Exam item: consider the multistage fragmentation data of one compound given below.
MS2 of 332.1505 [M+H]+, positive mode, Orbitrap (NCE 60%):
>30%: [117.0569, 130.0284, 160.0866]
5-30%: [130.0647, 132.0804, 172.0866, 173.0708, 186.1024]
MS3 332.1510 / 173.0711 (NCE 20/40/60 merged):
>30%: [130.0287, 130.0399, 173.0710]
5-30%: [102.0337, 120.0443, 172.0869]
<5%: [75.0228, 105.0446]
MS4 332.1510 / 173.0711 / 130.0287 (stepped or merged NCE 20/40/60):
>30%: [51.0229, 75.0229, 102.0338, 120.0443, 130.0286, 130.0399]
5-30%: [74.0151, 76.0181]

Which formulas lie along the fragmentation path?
C19H18N5O+, minus C9H9N3 gives C10H9N2O+, minus C2H5N gives C8H4NO+
formula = C19H17N5O
smiles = Cc1cc(-c2ccncc2)nn1CCNC(=O)c1cccc(C#N)c1
